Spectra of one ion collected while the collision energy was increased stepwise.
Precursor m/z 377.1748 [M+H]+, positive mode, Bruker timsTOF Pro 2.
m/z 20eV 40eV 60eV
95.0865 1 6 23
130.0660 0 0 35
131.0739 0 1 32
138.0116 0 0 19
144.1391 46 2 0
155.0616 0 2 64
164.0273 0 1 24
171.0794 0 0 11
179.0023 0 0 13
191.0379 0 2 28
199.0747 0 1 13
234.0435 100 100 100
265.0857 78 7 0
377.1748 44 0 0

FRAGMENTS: 265.0857 C12H14ClN4O+, 234.0435 C11H9ClN3O+, 191.0379 C10H8ClN2+, 144.1391 C8H18NO+, 95.0865 C7H11+
FORMULA: C19H25ClN4O2
SMILES: Cc1cn(-c2ccccc2Cl)nc1NC(=O)N(C)C1CCC(CO)CC1
